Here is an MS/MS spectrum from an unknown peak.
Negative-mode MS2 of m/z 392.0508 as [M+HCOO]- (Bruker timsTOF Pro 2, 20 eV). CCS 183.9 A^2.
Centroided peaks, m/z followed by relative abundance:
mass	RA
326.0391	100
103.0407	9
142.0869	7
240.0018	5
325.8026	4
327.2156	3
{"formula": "C14H19BrFNO3", "smiles": "CCOCC(=O)NCC(CO)Cc1cc(Br)ccc1F"}
